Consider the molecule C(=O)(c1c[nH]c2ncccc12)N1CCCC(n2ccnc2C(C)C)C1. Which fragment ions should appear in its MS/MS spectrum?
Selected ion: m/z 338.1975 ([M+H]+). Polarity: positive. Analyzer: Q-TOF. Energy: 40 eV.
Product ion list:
Masse 145.0403 Int. 999, Masse 117.0456 Int. 34, Masse 111.0926 Int. 79, Masse 84.0817 Int. 728
